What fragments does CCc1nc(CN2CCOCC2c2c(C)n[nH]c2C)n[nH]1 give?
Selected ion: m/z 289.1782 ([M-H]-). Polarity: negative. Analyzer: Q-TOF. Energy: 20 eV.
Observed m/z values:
peaks:
  96.046: 4
  110.072: 4
  137.072: 100
  165.077: 3
  165.114: 3
  193.109: 63
  289.178: 17
Ion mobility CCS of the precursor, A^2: 172.2
